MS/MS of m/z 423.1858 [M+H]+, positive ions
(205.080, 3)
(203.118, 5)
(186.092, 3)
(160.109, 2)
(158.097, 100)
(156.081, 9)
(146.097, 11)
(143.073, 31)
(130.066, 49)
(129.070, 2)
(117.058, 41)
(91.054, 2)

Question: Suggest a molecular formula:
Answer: C23H26N4O2S
Question: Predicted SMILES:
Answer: CC1CC(C(N)=O)c2ccccc2N1CC(=O)Nc1sc2c(c1C#N)CCCCC2
Question: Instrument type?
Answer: Bruker timsTOF Pro 2
Question: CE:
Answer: 60 eV
Question: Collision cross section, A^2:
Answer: 204.0
